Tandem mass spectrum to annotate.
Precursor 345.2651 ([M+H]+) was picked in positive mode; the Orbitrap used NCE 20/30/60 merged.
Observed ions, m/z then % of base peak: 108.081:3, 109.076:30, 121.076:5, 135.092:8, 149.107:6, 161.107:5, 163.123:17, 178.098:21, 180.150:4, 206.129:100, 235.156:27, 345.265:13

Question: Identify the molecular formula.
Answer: C20H32N4O
Question: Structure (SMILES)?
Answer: CCn1cc(C2CCN(C(=O)NCCC3=CCCCCC3)CC2)cn1
